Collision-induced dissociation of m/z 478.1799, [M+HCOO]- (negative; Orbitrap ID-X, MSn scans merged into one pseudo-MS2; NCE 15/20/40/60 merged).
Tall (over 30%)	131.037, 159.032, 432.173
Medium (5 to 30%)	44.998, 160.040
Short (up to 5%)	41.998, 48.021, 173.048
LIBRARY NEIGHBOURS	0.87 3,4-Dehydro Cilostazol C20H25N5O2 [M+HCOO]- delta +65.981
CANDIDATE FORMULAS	C25H27N3O2S (-1.6 ppm), C19H26F3N3O5 (-1.8 ppm), C22H29Cl2N5 (+3.9 ppm), C17H34ClF2N3OS2 (+3.9 ppm), C23H26F3N3S (+4.0 ppm); 78 CHNOPSFCl formulas within 5 ppm
FORMULA	C25H27N3O2S
PRECURSOR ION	C26H28N3O4S-
FRAGMENTS	432.173 C25H26N3O2S-, 131.037 C8H5NO-
NEUTRAL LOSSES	CH2O2 (formic acid from the adduct) to 432.173
CLASS	Organoheterocyclic compounds > Diazinanes > Piperazines
GROUPS	tertiary amine, aniline nitrogen, benzene ring, pyridine, piperazine, thiophene
NAME	Brexpiprazole
SMILES	O=c1ccc2ccc(OCCCCN3CCN(c4cccc5sccc45)CC3)cc2[nH]1
